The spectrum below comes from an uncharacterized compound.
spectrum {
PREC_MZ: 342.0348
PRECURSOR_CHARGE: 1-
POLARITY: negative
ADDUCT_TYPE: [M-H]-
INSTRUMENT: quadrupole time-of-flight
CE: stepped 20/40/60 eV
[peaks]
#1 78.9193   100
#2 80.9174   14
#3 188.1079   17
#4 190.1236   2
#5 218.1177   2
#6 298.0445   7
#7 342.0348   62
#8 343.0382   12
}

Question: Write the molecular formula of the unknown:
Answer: C14H18BrNO4
Question: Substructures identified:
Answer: carboxylic acid; amide; methoxy; benzene ring; aryl bromide
Question: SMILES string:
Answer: COc1ccc(C(=O)NC(CC(C)C)C(=O)O)cc1Br
